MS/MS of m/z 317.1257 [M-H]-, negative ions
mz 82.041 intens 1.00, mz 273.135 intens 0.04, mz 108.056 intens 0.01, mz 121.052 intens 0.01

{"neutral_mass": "318.1328", "formula": "C15H18N4O4", "neutral_losses": "CO2 (carbon dioxide) to 273.135", "rdbe": "9", "smiles": "COc1cc(OC)cc(C(C(=O)O)N2CCn3ncnc3C2)c1", "name": "2-(3,5-dimethoxyphenyl)-2-{5H,6H,7H,8H-[1,2,4]triazolo[1,5-a]pyrazin-7-yl}acetic acid", "instrument": "Orbitrap ID-X", "collision_energy": "NCE 15"}
